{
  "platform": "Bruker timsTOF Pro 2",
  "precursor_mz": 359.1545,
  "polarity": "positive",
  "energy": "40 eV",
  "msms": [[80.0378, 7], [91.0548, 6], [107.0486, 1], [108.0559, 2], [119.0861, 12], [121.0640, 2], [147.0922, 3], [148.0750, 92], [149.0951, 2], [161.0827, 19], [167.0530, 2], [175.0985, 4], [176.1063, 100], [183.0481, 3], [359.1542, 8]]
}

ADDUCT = [M+H]+
FORMULA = C18H22N4O2S
SMILES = CC(C)c1ccc(S(=O)(=O)Nc2ccc3nnc(C(C)C)n3c2)cc1
